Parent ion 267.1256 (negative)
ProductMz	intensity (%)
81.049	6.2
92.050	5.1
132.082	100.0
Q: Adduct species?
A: [M-H]-
Q: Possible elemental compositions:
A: C15H16N4O (+1.7 ppm), C7H20N6O3S (+4.2 ppm), C14H21ClN2O (-5.1 ppm); 18 CHNOPSFCl formulas within 10 ppm
Q: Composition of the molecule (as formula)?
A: C15H16N4O
Q: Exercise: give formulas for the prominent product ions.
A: 132.082 C9H10N-; 92.050 C6H6N-
Q: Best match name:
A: N-[4-(1-cyano-1-methylethyl)phenyl]-1-methyl-1H-pyrazole-4-carboxamide
Q: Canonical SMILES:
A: Cn1cc(C(=O)Nc2ccc(C(C)(C)C#N)cc2)cn1
Q: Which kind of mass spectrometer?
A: Bruker timsTOF Pro 2
Q: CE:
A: 60 eV
Q: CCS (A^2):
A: 173.4
